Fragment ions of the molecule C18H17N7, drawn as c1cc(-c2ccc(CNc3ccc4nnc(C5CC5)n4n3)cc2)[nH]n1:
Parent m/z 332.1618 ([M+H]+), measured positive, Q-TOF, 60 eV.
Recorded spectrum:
intense, 30-100% at m/z 157.0767 [C10H9N2+] 128.0625 127.0547.
moderate, 5-30% at m/z 103.0551.
faint, 0-5% at m/z 176.0947 [C8H10N5+] 140.0503 [C10H6N+] 126.0461 77.0383 [C6H5+].
